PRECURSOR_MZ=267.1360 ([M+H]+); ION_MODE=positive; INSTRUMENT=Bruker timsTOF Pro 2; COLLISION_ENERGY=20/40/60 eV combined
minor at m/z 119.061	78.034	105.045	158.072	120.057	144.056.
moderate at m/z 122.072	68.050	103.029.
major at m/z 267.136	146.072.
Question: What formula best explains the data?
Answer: C14H14N6
Question: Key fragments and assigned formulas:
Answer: 146.072 C8H8N3+; 122.072 C6H8N3+; 103.029 C6H3N2+
Question: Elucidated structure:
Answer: c1(C2CC2)nnc2n1CCN(c1ncccc1C#N)C2
